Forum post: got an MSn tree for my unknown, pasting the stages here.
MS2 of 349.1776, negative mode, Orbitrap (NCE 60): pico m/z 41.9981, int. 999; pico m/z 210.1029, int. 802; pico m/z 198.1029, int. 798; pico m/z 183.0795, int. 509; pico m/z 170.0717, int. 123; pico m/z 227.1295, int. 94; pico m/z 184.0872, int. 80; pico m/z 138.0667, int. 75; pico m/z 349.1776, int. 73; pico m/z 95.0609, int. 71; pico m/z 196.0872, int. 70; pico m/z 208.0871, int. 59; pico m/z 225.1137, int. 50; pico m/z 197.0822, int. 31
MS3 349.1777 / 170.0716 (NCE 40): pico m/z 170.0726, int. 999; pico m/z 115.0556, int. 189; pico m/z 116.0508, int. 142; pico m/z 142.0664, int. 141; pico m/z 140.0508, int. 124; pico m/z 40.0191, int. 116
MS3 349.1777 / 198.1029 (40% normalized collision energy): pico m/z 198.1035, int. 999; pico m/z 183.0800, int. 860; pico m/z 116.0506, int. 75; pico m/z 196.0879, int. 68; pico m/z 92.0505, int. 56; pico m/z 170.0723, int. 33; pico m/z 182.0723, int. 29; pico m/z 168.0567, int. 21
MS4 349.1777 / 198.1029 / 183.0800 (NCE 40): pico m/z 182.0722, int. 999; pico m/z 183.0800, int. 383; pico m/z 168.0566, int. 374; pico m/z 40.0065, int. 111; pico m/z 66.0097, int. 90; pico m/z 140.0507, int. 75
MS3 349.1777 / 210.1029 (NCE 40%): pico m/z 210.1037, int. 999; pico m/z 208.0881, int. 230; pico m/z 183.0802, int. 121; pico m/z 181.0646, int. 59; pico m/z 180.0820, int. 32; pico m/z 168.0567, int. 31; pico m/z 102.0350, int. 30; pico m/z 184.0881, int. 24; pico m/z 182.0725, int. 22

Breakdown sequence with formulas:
C19H21N6O-, minus C9H13N3O gives C10H8N3-
C19H21N6O-, minus C7H9N3O gives C12H12N3-, minus CH3 gives C11H9N3-
C19H21N6O-, minus C6H9N3O gives C13H12N3-
- Ionization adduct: [M-H]-
- Candidate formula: C19H22N6O
- Annotation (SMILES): Cc1cc(C(=O)N2CCC(c3nc(-c4ccccc4)n[nH]3)CC2)nn1C
